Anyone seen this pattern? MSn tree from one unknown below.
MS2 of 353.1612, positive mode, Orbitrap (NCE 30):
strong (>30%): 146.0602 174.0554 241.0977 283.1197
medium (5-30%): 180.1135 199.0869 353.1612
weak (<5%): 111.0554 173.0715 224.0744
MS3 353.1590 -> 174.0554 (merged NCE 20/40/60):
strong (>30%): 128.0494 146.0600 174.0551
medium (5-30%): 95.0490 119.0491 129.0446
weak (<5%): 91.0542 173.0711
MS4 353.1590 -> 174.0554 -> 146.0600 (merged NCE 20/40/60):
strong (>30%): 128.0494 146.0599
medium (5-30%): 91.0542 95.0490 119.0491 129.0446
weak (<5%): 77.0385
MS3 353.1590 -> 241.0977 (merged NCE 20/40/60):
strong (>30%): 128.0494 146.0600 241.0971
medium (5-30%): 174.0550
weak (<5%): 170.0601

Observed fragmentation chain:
C19H21N4O3+ -(C5H8N2O)-> C14H13N2O2+
Adduct: [M+H]+
Formula: C19H20N4O3
Smiles: CC(C)c1nc(C2CN(C(=O)c3ccc4ccccc4n3)CCO2)no1
